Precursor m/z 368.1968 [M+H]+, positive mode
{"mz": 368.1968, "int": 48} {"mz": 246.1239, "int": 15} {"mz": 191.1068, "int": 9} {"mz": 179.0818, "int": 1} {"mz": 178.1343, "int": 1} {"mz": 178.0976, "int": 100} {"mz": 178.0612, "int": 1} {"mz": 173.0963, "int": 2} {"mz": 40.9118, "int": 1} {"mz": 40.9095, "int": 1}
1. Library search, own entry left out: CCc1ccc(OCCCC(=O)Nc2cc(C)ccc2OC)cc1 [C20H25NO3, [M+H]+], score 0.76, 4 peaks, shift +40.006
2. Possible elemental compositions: C21H25N3O3 (-0.2 ppm), C18H26FN3O4 (-3.3 ppm), C16H25F4N3O2 (+3.4 ppm), C21H28ClF2N (+4.6 ppm), C19H30NO4P (-4.7 ppm); 23 CHNOPSFCl formulas within 5 ppm
3. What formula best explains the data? C21H25N3O3
4. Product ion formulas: 246.1239 C13H16N3O2+, 191.1068 C12H15O2+, 178.0976 C9H12N3O+
5. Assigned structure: Cc1ccc(OCCCC(=O)N2CCCc3ccc(C(N)=O)nc32)cc1C
6. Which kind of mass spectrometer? Orbitrap ID-X
7. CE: 15% (normalized)
